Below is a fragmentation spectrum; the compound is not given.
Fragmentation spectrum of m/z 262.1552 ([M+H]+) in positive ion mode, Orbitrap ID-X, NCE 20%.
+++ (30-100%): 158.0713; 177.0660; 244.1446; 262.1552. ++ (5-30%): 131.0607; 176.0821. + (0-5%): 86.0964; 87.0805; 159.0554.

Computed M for [M+H]+: 262.1552 - 1.0073 = 261.1479
Searched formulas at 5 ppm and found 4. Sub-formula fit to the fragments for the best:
C14H19N3O2 +0.8 ppm, 100%
C7H19N9S -1.9 ppm, 2%
C11H20FN3O3 -3.6 ppm, 2%
C9H20ClN7 +4.0 ppm, 9%
Since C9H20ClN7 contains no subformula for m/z 244.1446, and C14H19N3O2 yields C14H18N3O+, the latter is preferred.
Fragment-based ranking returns C14H19N3O2; error = +0.8 ppm, RDBE = 7.
How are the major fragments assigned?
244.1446 C14H18N3O+, loss of water (H2O)
176.0821 C9H10N3O+, loss of C5H10O
159.0554 C9H7N2O+, loss of C5H13NO
158.0713 C9H8N3+, loss of C5H12O2
131.0607 C8H7N2+, loss of C6H13NO2
86.0964 C5H12N+, loss of C9H8N2O2
Q: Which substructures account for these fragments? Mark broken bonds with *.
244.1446 *C(C)C(C)(C)NC(=O)Cc1cn2ccccc2n1
176.0821 *NC(=O)Cc1cn2ccccc2n1
159.0554 *C(=O)Cc1cn2ccccc2n1
131.0607 *Cc1cn2ccccc2n1
Conclusion: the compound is CC(O)C(C)(C)NC(=O)Cc1cn2ccccc2n1, formula C14H19N3O2.
